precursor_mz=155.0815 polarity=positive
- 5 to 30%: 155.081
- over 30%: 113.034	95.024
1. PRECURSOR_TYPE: [M+H]+
2. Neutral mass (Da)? 154.0742
3. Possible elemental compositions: C7H10N2O2 (0.0 ppm)
4. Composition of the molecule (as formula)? C7H10N2O2
5. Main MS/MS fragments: 113.034 C4H5N2O2+; 95.024 C4H3N2O+
6. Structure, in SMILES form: CC(C)n1nccc1C(=O)O
7. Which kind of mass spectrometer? Orbitrap ID-X
8. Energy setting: NCE 20
